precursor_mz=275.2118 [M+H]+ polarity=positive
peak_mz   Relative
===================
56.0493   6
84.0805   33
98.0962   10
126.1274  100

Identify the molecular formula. C17H26N2O
Chemotaxonomic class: Carboxylic acids and derivatives / Amino acids, peptides, and analogues
Candidate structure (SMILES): CCCN1CCCCC1C(=O)Nc1c(C)cccc1C
Any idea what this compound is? Ropivacaine
MS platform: Orbitrap ID-X
Energy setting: 60% (normalized)
